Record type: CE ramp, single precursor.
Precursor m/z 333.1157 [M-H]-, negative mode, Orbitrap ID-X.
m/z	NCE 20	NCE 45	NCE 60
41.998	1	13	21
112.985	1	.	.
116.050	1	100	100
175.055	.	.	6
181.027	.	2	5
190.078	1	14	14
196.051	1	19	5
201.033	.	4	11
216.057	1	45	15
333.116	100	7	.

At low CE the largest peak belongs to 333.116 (C19H14FN4O-); by high CE, 116.050 (C8H6N-) is largest.
1. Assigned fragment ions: 196.051 C11H6N3O-, 190.078 C10H9FN3-, 116.050 C8H6N-, 41.998 CNO-
2. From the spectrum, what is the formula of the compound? C19H15FN4O
3. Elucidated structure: Cc1c(C#N)cccc1C(=O)Nc1ccc(-n2ccnc2C)c(F)c1
